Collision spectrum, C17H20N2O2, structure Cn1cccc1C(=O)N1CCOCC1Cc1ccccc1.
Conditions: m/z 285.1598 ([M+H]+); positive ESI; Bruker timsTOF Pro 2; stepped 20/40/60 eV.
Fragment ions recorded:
+ (≤ 5 %): [115.055 [C9H7+]]
++ (5–30 %): [80.050 [C5H6N+], 91.055 [C7H7+], 117.070 [C9H9+], 204.102 [C12H14NO2+], 285.160 [C17H21N2O2+]]
+++ (> 30 %): [108.045 [C6H6NO+]]
CCS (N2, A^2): 160.8
